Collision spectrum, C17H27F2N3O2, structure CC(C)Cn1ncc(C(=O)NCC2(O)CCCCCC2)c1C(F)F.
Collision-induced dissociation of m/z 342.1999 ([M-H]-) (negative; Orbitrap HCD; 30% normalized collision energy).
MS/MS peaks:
41.998 24
67.030 24
134.097 29
173.089 100
190.098 51
192.077 26
274.192 23
342.199 53
